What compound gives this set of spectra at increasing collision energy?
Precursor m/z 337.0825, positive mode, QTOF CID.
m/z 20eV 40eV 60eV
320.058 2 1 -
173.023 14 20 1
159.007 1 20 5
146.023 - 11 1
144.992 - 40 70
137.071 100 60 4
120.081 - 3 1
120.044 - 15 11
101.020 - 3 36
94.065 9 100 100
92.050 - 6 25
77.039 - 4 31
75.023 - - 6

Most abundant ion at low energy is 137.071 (C7H9N2O+); at high energy it is 94.065 (C6H8N+).
{"adduct": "[M+H]+", "formula": "C16H14F2N2O2S", "smiles": "Fc1cc(SCCC(=O)Nc2cccc(C(N)=O)c2)ccc1F"}
